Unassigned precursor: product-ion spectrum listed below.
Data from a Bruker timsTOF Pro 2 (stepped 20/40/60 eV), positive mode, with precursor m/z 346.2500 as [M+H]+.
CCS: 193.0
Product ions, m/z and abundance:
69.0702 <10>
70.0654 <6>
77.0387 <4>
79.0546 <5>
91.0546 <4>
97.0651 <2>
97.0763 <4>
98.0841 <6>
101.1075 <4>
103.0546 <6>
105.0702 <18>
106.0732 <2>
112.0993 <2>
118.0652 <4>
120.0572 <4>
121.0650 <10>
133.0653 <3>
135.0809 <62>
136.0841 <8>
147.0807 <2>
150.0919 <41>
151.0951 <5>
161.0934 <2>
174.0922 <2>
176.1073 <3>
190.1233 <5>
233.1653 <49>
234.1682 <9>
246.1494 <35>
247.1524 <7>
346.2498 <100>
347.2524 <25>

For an [M+H]+ ion, the uncharged species has mass 346.2500 - 1.0073 = 345.2427 Da.
Considering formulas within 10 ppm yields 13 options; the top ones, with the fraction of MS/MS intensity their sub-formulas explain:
C13H31N9S +1.2 ppm, 28%
C20H31N3O2 +3.2 ppm, 83%
C15H32ClN7 +5.7 ppm, 68%
C13H28FN9O +7.6 ppm, 66%
Assigned: C20H31N3O2; ppm error +3.2; rings + double bonds 7.
Breaking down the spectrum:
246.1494 C15H20NO2+, loss of C5H12N2
233.1653 C14H21N2O+, loss of C6H11NO
150.0919 C9H12NO+, loss of C11H20N2O
135.0809 C9H11O+, loss of C11H21N3O
121.0650 C8H9O+, loss of C12H23N3O
105.0702 C8H9+, loss of C12H23N3O2
69.0702 C5H9+, loss of C15H23N3O2
The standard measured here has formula C20H31N3O2 and structure COc1ccc(C(CN2CCN(C)CC2)NC(=O)C2CCCC2)cc1.
